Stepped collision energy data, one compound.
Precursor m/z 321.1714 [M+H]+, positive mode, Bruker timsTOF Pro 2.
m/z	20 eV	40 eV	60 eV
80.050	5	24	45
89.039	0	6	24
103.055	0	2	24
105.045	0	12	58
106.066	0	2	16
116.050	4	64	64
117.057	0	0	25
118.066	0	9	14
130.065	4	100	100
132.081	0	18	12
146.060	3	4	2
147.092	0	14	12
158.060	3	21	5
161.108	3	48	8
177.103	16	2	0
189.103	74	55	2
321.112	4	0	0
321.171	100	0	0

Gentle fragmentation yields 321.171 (C19H21N4O+) as the main ion, while stronger fragmentation makes 130.065 (C9H8N+) the main ion.
{"fragments": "189.103 C11H13N2O+; 177.103 C10H13N2O+; 161.108 C10H13N2+; 158.060 C10H8NO+; 147.092 C9H11N2+; 132.081 C9H10N+; 130.065 C9H8N+; 118.066 C8H8N+", "formula": "C19H20N4O", "smiles": "CN1C(=O)CC(CNCc2cccc(C#N)c2)C1c1ccncc1", "name": "3-[({[(2R,3S)-1-methyl-5-oxo-2-(pyridin-4-yl)pyrrolidin-3-yl]methyl}amino)methyl]benzonitrile"}
